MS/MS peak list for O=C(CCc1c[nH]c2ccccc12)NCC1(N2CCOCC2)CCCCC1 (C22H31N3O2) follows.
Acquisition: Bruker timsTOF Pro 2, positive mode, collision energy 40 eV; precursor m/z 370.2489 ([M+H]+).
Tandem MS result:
High [>30%]: [130.0659 [C9H8N+]]
Mid [5-30%]: [88.0765 [C4H10NO+] 95.0862 [C7H11+] 112.1129 [C7H14N+] 172.0766 [C11H10NO+] 224.1445]
Low [<5%]: [154.1239 [C9H16NO+] 189.1031 [C11H13N2O+] 283.1819 [C18H23N2O+]]
Ion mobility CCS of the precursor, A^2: 181.3
